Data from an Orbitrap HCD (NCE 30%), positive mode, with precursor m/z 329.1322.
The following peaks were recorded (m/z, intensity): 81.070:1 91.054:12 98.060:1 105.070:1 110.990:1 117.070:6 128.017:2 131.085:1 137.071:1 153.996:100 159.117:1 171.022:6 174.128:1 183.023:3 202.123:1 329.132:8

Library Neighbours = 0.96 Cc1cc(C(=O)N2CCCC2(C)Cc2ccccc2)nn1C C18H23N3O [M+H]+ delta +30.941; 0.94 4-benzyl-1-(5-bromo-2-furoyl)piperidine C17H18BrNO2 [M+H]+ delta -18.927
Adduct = [M+H]+
Neutral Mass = 328.1245
Formula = C18H20N2O2S
Diagnostic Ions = 91.054 = benzyl/tropylium
Rdbe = 10
Smiles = NC(=O)c1csc(C(=O)N2CCCC2CCc2ccccc2)c1
